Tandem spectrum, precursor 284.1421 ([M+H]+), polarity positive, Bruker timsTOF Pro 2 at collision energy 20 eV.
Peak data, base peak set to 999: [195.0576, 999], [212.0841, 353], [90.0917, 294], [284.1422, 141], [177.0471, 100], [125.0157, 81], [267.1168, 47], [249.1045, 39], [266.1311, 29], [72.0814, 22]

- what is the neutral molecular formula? C15H22ClNO2
- Suggested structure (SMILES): CC(CC(=O)NC(C)(C)CO)Cc1ccc(Cl)cc1
